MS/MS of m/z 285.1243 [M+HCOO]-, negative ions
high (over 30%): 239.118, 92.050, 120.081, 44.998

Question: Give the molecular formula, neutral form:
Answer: C15H16N2O
Question: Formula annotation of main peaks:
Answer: 239.118 C15H15N2O-, 120.081 C8H10N-, 92.050 C6H6N-
Question: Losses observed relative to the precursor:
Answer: CH2O2 (formic acid from the adduct) to 239.118
Question: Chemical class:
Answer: Benzenoids > Benzene and substituted derivatives > N-phenylureas
Question: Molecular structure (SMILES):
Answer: CCc1ccc(NC(=O)Nc2ccccc2)cc1
Question: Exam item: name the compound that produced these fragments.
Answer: INH14
Question: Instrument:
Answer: Orbitrap ID-X
Question: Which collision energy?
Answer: NCE 15/20/60 merged
